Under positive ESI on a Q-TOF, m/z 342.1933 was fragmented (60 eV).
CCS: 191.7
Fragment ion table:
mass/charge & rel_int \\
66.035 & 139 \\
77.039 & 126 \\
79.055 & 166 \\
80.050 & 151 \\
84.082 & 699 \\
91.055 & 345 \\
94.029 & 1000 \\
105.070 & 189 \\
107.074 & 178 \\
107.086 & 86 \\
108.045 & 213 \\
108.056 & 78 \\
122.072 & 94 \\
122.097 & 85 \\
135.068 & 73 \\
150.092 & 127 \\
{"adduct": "[M+H]+", "formula": "C18H23N5O2", "groups": "amide; phenol; aniline nitrogen; pyridine; piperazine; pyrimidine", "smiles": "CC(C)Cc1cc(C(=O)N2CCN(c3ncccn3)CC2)cc(O)n1", "name": "6-(2-methylpropyl)-4-[4-(pyrimidin-2-yl)piperazine-1-carbonyl]pyridin-2-ol"}
